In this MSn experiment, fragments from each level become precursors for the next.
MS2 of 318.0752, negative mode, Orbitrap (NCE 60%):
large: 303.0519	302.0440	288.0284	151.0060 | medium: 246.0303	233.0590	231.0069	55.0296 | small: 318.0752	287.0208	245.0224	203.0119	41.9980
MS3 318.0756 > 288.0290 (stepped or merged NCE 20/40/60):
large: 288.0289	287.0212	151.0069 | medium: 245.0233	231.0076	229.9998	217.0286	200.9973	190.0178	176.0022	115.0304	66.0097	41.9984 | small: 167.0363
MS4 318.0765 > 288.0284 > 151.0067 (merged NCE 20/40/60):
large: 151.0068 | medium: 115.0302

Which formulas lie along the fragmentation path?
C14H13ClN5O2- -(C2H6)-> C12H7ClN5O2-
Question: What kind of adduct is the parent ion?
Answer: [M-H]-
Question: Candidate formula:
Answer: C14H14ClN5O2
Question: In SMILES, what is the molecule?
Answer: Cn1c(=O)c2c(nc(Nc3cccc(Cl)c3)n2C)n(C)c1=O
